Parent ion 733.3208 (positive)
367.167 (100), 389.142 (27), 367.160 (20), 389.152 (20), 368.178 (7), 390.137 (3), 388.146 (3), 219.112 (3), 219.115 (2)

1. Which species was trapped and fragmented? [2M+H]+
2. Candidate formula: C21H22N2O4
3. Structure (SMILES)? COC(=O)C(Cc1c[nH]c2ccccc12)NC(=O)CCc1ccccc1O
4. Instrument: Bruker timsTOF Pro 2
5. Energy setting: 20 eV
6. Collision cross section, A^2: 264.5
